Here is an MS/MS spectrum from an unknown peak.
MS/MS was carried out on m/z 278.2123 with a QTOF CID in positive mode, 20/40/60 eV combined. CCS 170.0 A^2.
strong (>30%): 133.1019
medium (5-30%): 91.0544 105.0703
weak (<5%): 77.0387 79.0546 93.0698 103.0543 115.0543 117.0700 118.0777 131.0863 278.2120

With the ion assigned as [M+H]+, the free molecule has mass 278.2123 - 1.0073 = 277.2050.
Of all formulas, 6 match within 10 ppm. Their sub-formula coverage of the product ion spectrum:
C10H27N7S +0.6 ppm, 0%
C14H28FNO3 -1.1 ppm, 0%
C17H27NO2 +3.0 ppm, 98%
C12H28ClN5 +6.1 ppm, 0%
C10H24FN7O +8.6 ppm, 3%
The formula C17H27NO2 best accounts for the observed fragments, at +3.0 ppm and RDBE 5.
Given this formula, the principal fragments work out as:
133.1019 C10H13+, loss of C7H15NO2
118.0777 C9H10+, loss of C8H18NO2
117.0700 C9H9+, loss of C8H19NO2
115.0543 C9H7+, loss of C8H21NO2
105.0703 C8H9+, loss of C9H19NO2
91.0544 C7H7+, loss of C10H21NO2; benzyl/tropylium
Give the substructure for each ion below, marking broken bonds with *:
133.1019 *Cc1c(C)cc(C)cc1C
118.0777 *c1c(C)cc(C)cc1C
117.0700 *c1c(C)cc(C)cc1C
Answer: [4-({[(2,4,6-trimethylphenyl)methyl]amino}methyl)oxan-4-yl]methanol; C17H27NO2; Cc1cc(C)c(CNCC2(CO)CCOCC2)c(C)c1
